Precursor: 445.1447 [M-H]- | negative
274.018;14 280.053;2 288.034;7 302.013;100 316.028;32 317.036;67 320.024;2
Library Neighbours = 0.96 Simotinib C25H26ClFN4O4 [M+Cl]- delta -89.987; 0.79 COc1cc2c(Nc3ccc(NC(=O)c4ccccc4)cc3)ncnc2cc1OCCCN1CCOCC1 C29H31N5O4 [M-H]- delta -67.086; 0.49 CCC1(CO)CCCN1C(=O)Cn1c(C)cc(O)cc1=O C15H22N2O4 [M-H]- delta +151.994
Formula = C22H24ClFN4O3
Class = Benzodiazines
Smiles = c1(Nc2ccc(F)c(Cl)c2)ncnc2cc(OC)c(OCCCN3CCOCC3)cc12
Name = Gefitinib
Instrument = Orbitrap ID-X
Collision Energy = NCE 45
